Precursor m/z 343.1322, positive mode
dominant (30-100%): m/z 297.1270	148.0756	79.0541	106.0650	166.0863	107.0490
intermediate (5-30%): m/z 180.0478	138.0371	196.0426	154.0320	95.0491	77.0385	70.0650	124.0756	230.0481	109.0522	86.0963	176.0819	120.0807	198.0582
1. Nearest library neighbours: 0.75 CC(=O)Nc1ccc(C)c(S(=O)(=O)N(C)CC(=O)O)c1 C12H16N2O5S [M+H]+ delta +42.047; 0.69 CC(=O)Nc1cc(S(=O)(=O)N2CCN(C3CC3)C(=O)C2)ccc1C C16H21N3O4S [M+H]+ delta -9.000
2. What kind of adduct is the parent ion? [M+H]+
3. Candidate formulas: C15H22N2O5S (-0.1 ppm), C14H28FO2PS2 (-0.9 ppm), C15H28ClFOS2 (-1.4 ppm), C16H23FN2OS2 (+3.9 ppm); 39 CHNOPSFCl formulas within 5 ppm
4. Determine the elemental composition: C15H22N2O5S
5. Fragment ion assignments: 297.1270 C14H21N2O3S+; 196.0426 C9H10NO2S+; 154.0320 C7H8NOS+; 148.0756 C9H10NO+; 106.0650 C7H8N+; 95.0491 C6H7O+; 79.0541 C6H7+; 77.0385 C6H5+
6. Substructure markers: 86.0963 = leucine/isoleucine immonium, 77.0385 = phenyl
7. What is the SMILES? CC(=O)Nc1cc(S(=O)(=O)NC(CC(C)C)C(=O)O)ccc1C
8. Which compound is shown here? 2-(3-acetamido-4-methylbenzenesulfonamido)-4-methylpentanoic acid
9. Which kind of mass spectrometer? Orbitrap ID-X, MSn scans merged into one pseudo-MS2
10. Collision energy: merged NCE 15/20/40/60
